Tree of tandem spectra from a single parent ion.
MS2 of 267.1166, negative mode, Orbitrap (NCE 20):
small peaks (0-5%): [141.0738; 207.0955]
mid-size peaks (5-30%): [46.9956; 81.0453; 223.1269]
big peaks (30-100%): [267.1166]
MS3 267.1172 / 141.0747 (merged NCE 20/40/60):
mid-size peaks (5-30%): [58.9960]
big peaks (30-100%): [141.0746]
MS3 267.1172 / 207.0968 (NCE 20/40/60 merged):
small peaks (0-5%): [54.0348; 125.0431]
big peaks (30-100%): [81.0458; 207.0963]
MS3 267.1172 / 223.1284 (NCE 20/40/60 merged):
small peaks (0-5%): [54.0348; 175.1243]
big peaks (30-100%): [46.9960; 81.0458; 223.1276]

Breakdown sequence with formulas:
C13H19N2O2S-, minus C5H6N2O2 gives C8H13S-
C13H19N2O2S-, minus C2H4O2 gives C11H15N2S-
C13H19N2O2S-, minus CO2 gives C12H19N2S-
adduct	[M-H]-
formula	C13H20N2O2S
smiles	C1(CSC)CCC(C(=O)O)(n2cc(C)cn2)CC1
name	1-(4-methyl-1H-pyrazol-1-yl)-4-[(methylsulfanyl)methyl]cyclohexane-1-carboxylic acid
